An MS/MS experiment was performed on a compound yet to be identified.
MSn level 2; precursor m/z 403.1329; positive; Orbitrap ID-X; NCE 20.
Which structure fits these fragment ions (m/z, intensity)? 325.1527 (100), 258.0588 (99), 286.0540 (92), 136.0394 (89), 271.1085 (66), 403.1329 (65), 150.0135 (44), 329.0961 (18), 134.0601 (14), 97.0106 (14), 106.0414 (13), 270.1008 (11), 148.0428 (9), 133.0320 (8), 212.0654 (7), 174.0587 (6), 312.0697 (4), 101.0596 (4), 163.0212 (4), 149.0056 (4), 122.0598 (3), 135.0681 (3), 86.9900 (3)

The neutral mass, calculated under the [M+H]+ assumption, is 403.1329 - 1.0073 = 402.1256 Da.
formula_candidates=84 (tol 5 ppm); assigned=C20H22N2O5S; error=+1.7 ppm; rdbe=11
Interpreting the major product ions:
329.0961 C17H17N2O3S+, loss of C3H6O2 (methyl acetate or propionic acid)
286.0540 C15H12NO3S+, loss of C5H11NO2
271.1085 C15H15N2O3+, loss of C5H8O2S
258.0588 C14H12NO2S+, loss of C6H11NO3
150.0135 C8H6OS+, loss of C12H17N2O4
136.0394 C7H6NO2+, loss of C13H17NO3S
134.0601 C8H8NO+, loss of C12H15NO4S
106.0414 C7H6O+, loss of C13H17N2O4S
97.0106 C5H5S+, loss of C15H18N2O5
Here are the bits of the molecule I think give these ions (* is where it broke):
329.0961 *C1CSC(Cc2ccc(OCc3ccc([N+](=O)[O-])cc3)cc2)N1
286.0540 *SC(*)Cc1ccc(OCc2ccc([N+](=O)[O-])cc2)cc1
271.1085 *NC(*)Cc1ccc(OCc2ccc([N+](=O)[O-])cc2)cc1
136.0394 *Cc1ccc([N+](=O)[O-])cc1
The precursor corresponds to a C20H22N2O5S species with structure CCOC(=O)C1CSC(Cc2ccc(OCc3ccc([N+](=O)[O-])cc3)cc2)N1.
